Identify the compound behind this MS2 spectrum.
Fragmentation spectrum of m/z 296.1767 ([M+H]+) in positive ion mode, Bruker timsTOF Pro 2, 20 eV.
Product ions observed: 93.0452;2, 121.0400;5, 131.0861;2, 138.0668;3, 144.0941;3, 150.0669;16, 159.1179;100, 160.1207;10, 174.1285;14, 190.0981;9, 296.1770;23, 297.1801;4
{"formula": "C18H21N3O", "smiles": "C1(c2ccc(C)c(C)c2)CCCN1C(=O)c1nccnc1C"}
